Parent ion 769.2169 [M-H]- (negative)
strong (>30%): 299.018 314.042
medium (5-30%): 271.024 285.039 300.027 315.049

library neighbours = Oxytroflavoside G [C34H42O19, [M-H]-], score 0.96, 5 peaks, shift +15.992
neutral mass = 770.2269
formula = C34H42O20
class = Phenylpropanoids and polyketides > Flavonoids > Flavonoid glycosides
np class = Shikimates and Phenylpropanoids > Flavonoids
smiles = COc1cc(-c2oc3cc(O)cc(O)c3c(=O)c2OC2OC(COC3OC(C)C(O)C(O)C3O)C(O)C(O)C2OC2OC(C)C(O)C(O)C2O)ccc1O
name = Typhaneoside
reported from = Calendula officinalis
instrument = Orbitrap ID-X
collision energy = NCE 45
